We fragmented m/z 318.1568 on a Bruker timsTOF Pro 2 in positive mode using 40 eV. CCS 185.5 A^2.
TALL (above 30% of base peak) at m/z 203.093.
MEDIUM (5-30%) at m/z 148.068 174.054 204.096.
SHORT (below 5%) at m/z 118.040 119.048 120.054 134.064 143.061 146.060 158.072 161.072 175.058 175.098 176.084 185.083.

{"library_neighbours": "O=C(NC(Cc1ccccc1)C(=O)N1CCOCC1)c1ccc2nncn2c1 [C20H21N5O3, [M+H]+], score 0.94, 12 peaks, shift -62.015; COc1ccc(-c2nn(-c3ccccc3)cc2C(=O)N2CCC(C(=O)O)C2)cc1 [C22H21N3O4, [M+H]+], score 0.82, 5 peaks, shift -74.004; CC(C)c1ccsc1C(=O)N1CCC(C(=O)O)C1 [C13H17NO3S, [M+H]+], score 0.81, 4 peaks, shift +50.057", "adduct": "[M+H]+", "formula": "C15H19N5O3", "precursor_ion": "C15H20N5O3+", "fragments": "203.093 C10H11N4O+; 185.083 C10H9N4+; 175.098 C9H11N4+", "smiles": "c1nnc2ccc(C(=O)NC(CC)C(=O)N3CCOCC3)cn12", "name": "N-[1-(morpholin-4-yl)-1-oxobutan-2-yl]-[1,2,4]triazolo[4,3-a]pyridine-6-carboxamide"}
